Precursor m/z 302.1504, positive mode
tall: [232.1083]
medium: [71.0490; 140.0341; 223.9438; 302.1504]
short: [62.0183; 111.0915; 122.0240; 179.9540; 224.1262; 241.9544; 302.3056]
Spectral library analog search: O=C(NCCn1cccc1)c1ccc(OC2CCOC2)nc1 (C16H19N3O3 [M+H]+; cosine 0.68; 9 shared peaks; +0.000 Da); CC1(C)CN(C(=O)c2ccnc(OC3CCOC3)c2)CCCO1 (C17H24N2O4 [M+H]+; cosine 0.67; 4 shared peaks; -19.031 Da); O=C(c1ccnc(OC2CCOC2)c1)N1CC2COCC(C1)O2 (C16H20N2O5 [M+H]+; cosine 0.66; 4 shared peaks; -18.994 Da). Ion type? [M+H]+. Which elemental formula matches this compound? C16H19N3O3. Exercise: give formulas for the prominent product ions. 232.1083 C12H14N3O2+, 122.0240 C6H4NO2+, 71.0490 C4H7O+. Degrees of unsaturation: 9. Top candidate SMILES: C1CN(C(=O)c2cccnc2OC2CCOC2)CCC1C#N. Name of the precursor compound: 1-[2-(oxolan-3-yloxy)pyridine-3-carbonyl]piperidine-4-carbonitrile. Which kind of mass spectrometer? Orbitrap ID-X. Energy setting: NCE 15%.
